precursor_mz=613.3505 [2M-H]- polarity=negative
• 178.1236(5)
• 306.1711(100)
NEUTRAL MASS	307.1784
FORMULA	C17H25NO4
FRAGMENTS	306.1711 C17H24NO4-, 178.1236 C11H16NO-
NAME	1-(adamantane-1-carbonyl)-4-hydroxypiperidine-4-carboxylic acid
SMILES	O=C(O)C1(O)CCN(C(=O)C23CC4CC(CC(C4)C2)C3)CC1
INSTRUMENT	Bruker timsTOF Pro 2
COLLISION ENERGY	60 eV
CCS	255.2
